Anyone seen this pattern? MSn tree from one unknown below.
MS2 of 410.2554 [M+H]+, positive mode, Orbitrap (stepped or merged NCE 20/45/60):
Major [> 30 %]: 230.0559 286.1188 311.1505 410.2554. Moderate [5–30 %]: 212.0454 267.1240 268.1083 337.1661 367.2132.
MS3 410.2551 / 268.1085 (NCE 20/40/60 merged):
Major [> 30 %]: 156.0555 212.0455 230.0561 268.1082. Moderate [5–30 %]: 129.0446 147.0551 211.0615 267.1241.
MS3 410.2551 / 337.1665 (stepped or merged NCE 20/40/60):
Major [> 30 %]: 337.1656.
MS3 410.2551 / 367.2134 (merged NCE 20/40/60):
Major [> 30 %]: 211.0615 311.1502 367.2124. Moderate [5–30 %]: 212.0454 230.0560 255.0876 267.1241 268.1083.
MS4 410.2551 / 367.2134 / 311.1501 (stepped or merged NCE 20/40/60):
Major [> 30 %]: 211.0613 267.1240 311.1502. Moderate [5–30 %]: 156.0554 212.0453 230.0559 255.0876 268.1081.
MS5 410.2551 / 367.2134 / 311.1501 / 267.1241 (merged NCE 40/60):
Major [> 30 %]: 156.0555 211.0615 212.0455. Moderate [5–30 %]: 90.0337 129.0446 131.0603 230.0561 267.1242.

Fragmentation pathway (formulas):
C23H32N5O2+, minus C8H18N2 gives C15H14N3O2+
C23H32N5O2+, minus C4H11N gives C19H21N4O2+
C23H32N5O2+, minus C2H5N gives C21H27N4O2+, minus C4H8 gives C17H19N4O2+, minus C2H4O gives C15H15N4O+
Formula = C23H31N5O2
Name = 5-(2-METHYLPROPYL)-2-[4-(2-METHYLPROPYL)PIPERAZINE-1-CARBONYL]-4H,5H-PYRAZOLO[1,5-A]QUINOXALIN-4-ONE
Smiles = CC(C)CN1CCN(C(=O)c2cc3c(=O)n(CC(C)C)c4ccccc4n3n2)CC1
